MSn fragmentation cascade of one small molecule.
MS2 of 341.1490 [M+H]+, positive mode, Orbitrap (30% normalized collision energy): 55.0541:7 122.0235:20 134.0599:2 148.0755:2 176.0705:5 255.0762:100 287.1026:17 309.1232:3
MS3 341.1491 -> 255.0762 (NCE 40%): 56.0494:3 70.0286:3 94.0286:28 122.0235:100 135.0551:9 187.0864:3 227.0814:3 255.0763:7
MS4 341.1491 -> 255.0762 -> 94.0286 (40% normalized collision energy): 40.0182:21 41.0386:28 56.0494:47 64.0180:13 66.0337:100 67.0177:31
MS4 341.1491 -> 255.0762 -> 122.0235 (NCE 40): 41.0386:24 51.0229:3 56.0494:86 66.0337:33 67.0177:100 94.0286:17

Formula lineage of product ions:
C19H21N2O4+ -(C5H10O)-> C14H11N2O3+ -(C9H7NO2)-> C5H4NO+
C19H21N2O4+ -(C5H10O)-> C14H11N2O3+ -(C8H7NO)-> C6H4NO2+
1. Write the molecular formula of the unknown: C19H20N2O4
2. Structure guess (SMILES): c1cc(C(=O)N(C)c2ccccc2C(=O)OC)cc(OCC2CC2)n1
